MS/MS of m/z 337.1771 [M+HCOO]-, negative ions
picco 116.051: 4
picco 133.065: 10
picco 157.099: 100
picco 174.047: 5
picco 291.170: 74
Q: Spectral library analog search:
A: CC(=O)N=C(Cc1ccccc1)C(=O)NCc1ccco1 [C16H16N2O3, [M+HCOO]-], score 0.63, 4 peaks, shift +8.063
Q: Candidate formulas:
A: C16H24N2O3 (+0.7 ppm), C14H26F2N2S (+1.4 ppm), C13H25FN2O4 (-3.2 ppm), C14H23F3N2O (+9.1 ppm); 14 CHNOPSFCl formulas within 10 ppm
Q: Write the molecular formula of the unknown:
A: C16H24N2O3
Q: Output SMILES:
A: CC(NC(=O)NC(CO)Cc1ccccc1)C1CCCO1
Q: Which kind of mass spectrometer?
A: Bruker timsTOF Pro 2
Q: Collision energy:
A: stepped 20/40/60 eV
Q: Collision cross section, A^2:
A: 185.0
